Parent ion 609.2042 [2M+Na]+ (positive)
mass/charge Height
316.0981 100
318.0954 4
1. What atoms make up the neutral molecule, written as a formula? C15H19NO3S
2. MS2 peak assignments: 316.0981 C15H19NNaO3S+
3. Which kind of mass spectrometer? Bruker timsTOF Pro 2
4. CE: 20 eV
5. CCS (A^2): 234.8
